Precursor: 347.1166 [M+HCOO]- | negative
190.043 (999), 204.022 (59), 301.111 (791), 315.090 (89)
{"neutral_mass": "302.1186", "candidate_formulas": "C17H19ClN2O (-0.6 ppm), C15H23FOS2 (+3.2 ppm), C14H20ClFN2O2 (-4.4 ppm); 18 CHNOPSFCl formulas within 5 ppm", "formula": "C17H19ClN2O", "fragments": "301.111 C17H18ClN2O-, 204.022 C11H7ClNO-, 190.043 C11H9ClN-", "smiles": "Cc1[nH]c(-c2ccc(Cl)cc2)cc1C(=O)NC1CCCC1", "instrument": "Orbitrap ID-X, MSn scans merged into one pseudo-MS2", "collision_energy": "stepped or merged NCE 20/30/40/60"}
